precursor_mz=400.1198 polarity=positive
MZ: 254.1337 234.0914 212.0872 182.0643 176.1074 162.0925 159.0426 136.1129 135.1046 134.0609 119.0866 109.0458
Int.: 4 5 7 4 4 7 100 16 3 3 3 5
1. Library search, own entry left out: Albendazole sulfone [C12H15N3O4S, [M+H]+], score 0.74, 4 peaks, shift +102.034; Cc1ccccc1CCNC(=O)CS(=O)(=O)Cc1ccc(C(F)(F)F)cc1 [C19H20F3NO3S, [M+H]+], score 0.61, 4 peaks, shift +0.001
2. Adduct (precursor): [M+H]+
3. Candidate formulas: C19H20F3NO3S (+2.3 ppm), C19H23F2NO2S2 (-3.3 ppm), C20H19FN3O3P (-5.7 ppm), C19H18ClN5O3 (+6.8 ppm); 155 CHNOPSFCl formulas within 10 ppm
4. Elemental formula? C19H20F3NO3S
5. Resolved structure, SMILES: CC(C)c1cccc(NC(=O)CS(=O)(=O)Cc2ccccc2C(F)(F)F)c1
6. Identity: N-[3-(propan-2-yl)phenyl]-2-{[2-(trifluoromethyl)phenyl]methanesulfonyl}acetamide
7. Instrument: Bruker timsTOF Pro 2
8. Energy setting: 40 eV
9. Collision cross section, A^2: 187.9
